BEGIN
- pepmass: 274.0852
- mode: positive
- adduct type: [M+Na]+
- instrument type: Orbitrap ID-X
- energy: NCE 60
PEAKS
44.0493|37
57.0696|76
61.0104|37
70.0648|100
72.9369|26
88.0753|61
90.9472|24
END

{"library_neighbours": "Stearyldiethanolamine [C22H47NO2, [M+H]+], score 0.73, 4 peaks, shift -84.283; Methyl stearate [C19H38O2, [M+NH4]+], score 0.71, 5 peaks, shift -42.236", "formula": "C13H14FNO3", "fragments": "88.0753 C4H10NO+, 70.0648 C4H8N+, 57.0696 C4H9+", "smiles": "O=C(O)C1CCCN(C(=O)c2ccc(F)cc2)C1"}
